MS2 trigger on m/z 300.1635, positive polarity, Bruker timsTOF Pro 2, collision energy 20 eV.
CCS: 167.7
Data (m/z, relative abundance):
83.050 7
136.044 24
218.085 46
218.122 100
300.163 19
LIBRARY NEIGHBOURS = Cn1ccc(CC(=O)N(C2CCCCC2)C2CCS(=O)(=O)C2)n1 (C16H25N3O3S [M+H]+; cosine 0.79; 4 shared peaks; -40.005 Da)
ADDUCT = [M+H]+
CANDIDATE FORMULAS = C15H23ClFN3 (-0.8 ppm), C12H26FNO4S (-1.5 ppm), C15H25NO3S (+2.4 ppm), C11H24F2N3O2P (-4.0 ppm); 19 CHNOPSFCl formulas within 10 ppm
FORMULA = C15H25NO3S
SMILES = C=CCCC(=O)N(C1CCCCC1)C1CCS(=O)(=O)C1
